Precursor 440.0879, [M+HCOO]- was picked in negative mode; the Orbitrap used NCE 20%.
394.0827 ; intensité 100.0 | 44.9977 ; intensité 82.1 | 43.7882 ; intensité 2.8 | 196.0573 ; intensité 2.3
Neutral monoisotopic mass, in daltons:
395.0900
Which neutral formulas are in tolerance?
C20H17ClF3NO2 (-0.7 ppm), C16H10FN9O3 (+1.6 ppm), C16H18FN5O2S2 (+2.8 ppm), C12H14F4N7O2P (+3.6 ppm), C17H18ClF4NO3 (-3.6 ppm); 87 CHNOPSFCl formulas within 5 ppm
What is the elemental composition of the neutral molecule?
C20H17ClF3NO2
Can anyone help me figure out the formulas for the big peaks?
394.0827 C20H16ClF3NO2-
Assigned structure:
c1(F)cccc(F)c1C1CC1C(=O)NC1CCOC1c1ccc(Cl)c(F)c1
